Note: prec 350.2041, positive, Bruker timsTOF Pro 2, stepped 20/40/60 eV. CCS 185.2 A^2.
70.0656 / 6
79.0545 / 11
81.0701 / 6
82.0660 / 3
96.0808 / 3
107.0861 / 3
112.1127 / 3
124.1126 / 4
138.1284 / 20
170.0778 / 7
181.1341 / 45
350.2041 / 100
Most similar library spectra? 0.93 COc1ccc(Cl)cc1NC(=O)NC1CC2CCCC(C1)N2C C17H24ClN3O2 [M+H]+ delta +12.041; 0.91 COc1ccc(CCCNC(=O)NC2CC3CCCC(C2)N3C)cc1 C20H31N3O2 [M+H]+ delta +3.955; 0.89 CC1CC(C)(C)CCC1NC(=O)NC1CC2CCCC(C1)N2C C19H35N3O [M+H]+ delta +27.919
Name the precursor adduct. [M+H]+
Candidate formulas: C19H25F2N3O (+0.7 ppm), C13H27F4N3O3 (-5.8 ppm), C11H26F3N5O4 (+9.0 ppm); 28 CHNOPSFCl formulas within 10 ppm
MolecularFormula: C19H25F2N3O
How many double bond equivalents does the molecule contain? 8
Write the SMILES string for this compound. CN1C2CCCC1CC(NC(=O)NC1CC1c1cccc(F)c1F)C2
